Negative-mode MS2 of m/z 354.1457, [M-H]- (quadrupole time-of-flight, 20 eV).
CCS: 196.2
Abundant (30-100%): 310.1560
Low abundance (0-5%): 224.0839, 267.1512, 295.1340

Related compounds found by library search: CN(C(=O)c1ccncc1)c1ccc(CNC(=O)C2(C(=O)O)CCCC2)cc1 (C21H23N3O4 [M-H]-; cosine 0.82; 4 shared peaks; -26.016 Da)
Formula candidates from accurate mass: C19H21N3O4 (-0.6 ppm), C19H27ClFNS (-2.0 ppm), C22H20F3N (-5.1 ppm), C16H28ClF2NOS (-5.2 ppm), C11H23ClF5N5 (-9.1 ppm); 61 CHNOPSFCl formulas within 10 ppm
Give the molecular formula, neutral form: C19H21N3O4
Functional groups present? carboxylic acid; amide; benzene ring; pyridine
Structure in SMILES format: CN(C(=O)c1ccncc1)c1ccc(CNC(=O)C(C)(C)C(=O)O)cc1
